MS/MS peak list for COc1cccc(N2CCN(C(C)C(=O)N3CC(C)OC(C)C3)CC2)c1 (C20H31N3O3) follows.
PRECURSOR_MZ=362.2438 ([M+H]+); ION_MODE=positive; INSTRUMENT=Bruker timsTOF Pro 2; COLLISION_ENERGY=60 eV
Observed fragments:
strong (>30%): 84.0808 [C5H10N+] 107.0494 [C7H7O+] 134.0604 [C8H8NO+] 162.0920 [C10H12NO+] 190.1109 [C11H14N2O+]
medium (5-30%): 150.0920 [C9H12NO+] 189.1025 [C11H13N2O+] 204.1260 [C12H16N2O+]
